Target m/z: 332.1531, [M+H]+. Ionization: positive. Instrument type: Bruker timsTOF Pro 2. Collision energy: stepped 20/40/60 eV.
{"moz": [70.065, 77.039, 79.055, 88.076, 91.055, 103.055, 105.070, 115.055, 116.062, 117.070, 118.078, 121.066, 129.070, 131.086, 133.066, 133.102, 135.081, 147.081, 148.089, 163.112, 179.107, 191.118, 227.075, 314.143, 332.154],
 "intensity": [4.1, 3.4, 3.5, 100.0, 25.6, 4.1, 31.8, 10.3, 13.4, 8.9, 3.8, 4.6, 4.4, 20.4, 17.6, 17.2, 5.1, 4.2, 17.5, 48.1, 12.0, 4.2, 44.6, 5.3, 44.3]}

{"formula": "C15H25NO5S", "smiles": "COc1cc(C)c(S(=O)(=O)N(CCO)CCO)cc1C(C)C"}
